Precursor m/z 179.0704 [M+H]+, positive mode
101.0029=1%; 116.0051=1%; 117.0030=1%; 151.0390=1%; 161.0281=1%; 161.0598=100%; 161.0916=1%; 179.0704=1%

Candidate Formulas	C10H10O3 (+0.7 ppm), C8H12F2S (+1.9 ppm)
Formula	C10H10O3
Precursor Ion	C10H11O3+
Groups	carboxylic acid; benzene ring
Smiles	CC1COc2c(C(=O)O)cccc21
Instrument	Orbitrap ID-X
Collision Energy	NCE 20%
